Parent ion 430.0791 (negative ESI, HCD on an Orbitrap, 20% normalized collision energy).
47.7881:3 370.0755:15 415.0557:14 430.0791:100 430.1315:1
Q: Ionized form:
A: [M-H]-
Q: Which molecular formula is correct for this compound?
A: C21H19ClFN3O2S
Q: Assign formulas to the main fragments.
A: 415.0557 C20H15ClFN3O2S-; 370.0755 C19H14ClFN3O2-
Q: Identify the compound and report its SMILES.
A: COc1ccc(Nc2c(C(=O)N3CCSCC3)cnc3ccc(F)cc23)cc1Cl
